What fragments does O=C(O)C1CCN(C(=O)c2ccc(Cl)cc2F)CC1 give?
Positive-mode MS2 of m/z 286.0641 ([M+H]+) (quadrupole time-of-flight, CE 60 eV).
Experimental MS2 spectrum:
dominant (30-100%): 108.984 [C6H2Cl+] 128.991 [C6H3ClF+] 156.986 [C7H3ClFO+] | intermediate (5-30%): 74.015 [C6H2+] 93.014 [C6H2F+] | minor (0-5%): 94.021 [C6H3F+] 158.995
CCS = 161.1
